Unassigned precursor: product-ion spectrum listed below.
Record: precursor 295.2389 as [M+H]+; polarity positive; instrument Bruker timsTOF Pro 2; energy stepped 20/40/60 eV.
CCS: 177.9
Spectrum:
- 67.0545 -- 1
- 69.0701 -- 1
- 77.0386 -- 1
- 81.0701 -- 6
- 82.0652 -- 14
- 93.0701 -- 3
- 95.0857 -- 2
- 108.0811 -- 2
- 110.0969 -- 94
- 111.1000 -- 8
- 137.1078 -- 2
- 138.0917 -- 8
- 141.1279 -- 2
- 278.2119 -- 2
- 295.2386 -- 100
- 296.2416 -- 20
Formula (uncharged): C17H30N2O2. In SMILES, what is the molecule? CC(C)(CNC(=O)C12CCCC1NCC2)C1CCOCC1.
